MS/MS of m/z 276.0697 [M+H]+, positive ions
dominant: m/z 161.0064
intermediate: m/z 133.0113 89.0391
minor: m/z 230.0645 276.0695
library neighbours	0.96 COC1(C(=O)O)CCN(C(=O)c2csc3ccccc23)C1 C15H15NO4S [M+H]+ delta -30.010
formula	C14H13NO3S
fragments	230.0645 C13H12NOS+, 161.0064 C9H5OS+, 133.0113 C8H5S+
smiles	O=C(O)C1CCCN1C(=O)c1cc2ccccc2s1
instrument	Bruker timsTOF Pro 2
collision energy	20/40/60 eV combined
